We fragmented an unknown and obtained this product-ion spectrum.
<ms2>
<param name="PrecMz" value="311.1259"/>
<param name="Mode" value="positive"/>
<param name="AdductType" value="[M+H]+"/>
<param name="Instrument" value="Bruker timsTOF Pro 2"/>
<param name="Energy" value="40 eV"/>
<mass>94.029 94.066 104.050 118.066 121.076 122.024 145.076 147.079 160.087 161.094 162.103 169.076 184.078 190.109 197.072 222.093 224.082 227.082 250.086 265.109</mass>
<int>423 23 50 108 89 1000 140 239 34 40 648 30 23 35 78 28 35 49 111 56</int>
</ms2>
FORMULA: C15H14N6O2
GROUPS: amide, phenol, benzene ring, pyridine
SMILES: Cc1ccc(NC(=O)c2cccnc2O)cc1-n1nnnc1C
NAME: 2-hydroxy-N-[4-methyl-3-(5-methyl-1H-1,2,3,4-tetrazol-1-yl)phenyl]pyridine-3-carboxamide
